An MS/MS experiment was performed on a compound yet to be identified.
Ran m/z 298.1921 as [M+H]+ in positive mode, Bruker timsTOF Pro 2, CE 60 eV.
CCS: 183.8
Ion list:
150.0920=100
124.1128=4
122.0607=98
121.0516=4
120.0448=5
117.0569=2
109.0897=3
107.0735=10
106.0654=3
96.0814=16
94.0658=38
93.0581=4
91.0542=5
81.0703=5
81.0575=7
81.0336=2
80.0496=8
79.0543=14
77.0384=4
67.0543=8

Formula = C18H23N3O
Smiles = CCn1c(C)cc(C(=O)Nc2ccc3c(c2)CNCC3)c1C
